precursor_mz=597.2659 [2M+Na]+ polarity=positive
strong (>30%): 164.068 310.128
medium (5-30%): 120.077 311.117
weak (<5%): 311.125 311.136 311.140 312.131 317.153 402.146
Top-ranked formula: C14H17N5O2. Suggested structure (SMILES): O=C(O)C1CCCCN1Cc1nnnn1-c1ccccc1. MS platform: Bruker timsTOF Pro 2. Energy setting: 40 eV. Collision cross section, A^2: 236.3.
